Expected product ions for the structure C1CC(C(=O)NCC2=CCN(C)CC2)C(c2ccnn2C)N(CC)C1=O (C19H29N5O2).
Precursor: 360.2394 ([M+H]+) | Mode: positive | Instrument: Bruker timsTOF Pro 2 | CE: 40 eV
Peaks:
- Intense (30-100%): 110.0967 [C7H12N+] 121.0765 [C7H9N2+] 147.0561 [C8H7N2O+] 163.0873 [C9H11N2O+] 189.0667 [C10H9N2O2+] 208.1451 [C11H18N3O+] 234.1243 [C12H16N3O2+]
- Moderate (5-30%): 161.0713 [C9H9N2O+]
CCS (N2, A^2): 180.6
